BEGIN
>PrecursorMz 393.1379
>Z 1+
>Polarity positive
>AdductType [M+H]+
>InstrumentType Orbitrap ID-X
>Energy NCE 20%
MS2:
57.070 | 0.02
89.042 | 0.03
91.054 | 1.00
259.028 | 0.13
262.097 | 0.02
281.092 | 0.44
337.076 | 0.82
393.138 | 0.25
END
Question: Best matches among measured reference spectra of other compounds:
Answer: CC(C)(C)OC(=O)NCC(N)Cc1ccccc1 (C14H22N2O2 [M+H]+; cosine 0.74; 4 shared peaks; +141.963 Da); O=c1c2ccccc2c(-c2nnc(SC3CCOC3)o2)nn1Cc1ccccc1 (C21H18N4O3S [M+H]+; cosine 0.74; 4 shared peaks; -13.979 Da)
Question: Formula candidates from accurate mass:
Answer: C21H20N4O2S (-0.2 ppm), C16H26ClF4O2P (+2.8 ppm), C18H21FN4O3S (-3.1 ppm); 74 CHNOPSFCl formulas within 5 ppm
Question: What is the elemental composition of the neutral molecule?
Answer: C21H20N4O2S
Question: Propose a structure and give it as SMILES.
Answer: CCC(C)Sc1nnc(-c2nn(Cc3ccccc3)c(=O)c3ccccc23)o1
